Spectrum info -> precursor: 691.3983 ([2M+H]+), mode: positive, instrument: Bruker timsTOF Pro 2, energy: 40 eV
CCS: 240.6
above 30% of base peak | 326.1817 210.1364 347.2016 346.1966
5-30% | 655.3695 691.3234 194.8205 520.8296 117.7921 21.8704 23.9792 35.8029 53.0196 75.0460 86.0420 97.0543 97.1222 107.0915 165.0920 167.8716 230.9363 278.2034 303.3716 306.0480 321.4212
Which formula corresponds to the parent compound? C18H24FN5O. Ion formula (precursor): C36H49F2N10O2+. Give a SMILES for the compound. Cc1ccc(C(C)NC(=O)N2CCC(c3nncn3C)CC2)cc1F.
